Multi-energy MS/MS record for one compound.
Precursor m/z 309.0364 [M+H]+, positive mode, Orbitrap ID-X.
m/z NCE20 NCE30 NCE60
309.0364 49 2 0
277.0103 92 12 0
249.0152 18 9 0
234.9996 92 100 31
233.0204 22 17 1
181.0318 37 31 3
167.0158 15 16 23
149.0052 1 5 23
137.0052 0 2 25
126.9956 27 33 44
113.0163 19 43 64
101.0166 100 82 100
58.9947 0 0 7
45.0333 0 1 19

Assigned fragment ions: 277.0103 C12H9N2O2S2+, 249.0152 C11H9N2OS2+, 233.0204 C11H9N2S2+, 181.0318 C9H9O2S+, 167.0158 C8H7O2S+, 149.0052 C8H5OS+, 137.0052 C7H5OS+, 126.9956 C4H3N2OS+
Elemental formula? C13H12N2O3S2
Deduced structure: S(CC(=O)Nc1nccs1)c1ccccc1C(=O)OC
